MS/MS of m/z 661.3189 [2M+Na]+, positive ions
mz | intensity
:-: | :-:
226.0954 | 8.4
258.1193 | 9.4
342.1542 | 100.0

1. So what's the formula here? C15H21N5O3
2. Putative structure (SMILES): CCc1cc(O)nc(CN2CC(OC)CC2c2nc(C)no2)n1
3. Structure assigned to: 6-ethyl-2-{[(2R,4S)-4-methoxy-2-(3-methyl-1,2,4-oxadiazol-5-yl)pyrrolidin-1-yl]methyl}pyrimidin-4-ol
4. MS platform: Bruker timsTOF Pro 2
5. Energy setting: 40 eV
6. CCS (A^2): 257.3
